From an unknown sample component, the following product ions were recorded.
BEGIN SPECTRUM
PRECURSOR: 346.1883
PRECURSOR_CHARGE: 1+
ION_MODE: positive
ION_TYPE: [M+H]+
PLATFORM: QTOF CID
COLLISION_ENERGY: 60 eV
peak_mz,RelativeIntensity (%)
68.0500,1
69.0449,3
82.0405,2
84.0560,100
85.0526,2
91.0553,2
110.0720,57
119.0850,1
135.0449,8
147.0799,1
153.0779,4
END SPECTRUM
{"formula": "C17H23N5O3", "groups": "urea, benzene ring", "smiles": "c1c(C(C)(C)CNC(=O)NC(C)c2nncn2C)ccc2c1OCO2"}
